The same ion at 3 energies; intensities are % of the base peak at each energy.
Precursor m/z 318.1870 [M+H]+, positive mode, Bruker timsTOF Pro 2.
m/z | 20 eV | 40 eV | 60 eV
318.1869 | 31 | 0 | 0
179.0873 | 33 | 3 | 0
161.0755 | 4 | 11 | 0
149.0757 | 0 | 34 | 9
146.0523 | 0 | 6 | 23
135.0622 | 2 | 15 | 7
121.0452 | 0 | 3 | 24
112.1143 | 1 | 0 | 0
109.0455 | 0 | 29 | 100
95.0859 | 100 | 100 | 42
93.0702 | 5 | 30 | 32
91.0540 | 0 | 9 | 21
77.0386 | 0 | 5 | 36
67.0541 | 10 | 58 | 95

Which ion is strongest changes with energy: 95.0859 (C7H11+) at the low end, 109.0455 (C7H6F+) at the high end.
formula	C19H24FNO2
smiles	O=C(NC(C1CC1)C1CC1)C1(c2cccc(F)c2)CCOCC1
